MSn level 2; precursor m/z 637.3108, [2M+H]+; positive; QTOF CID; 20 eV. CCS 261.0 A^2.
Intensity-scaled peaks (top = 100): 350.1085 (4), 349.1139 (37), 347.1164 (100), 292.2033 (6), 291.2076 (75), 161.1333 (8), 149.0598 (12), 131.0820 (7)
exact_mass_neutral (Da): 318.1514. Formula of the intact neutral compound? C16H22N4OS. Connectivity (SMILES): c1(C(C)NC(=O)CCn2cc(C)cn2)nc2c(s1)CCCC2.
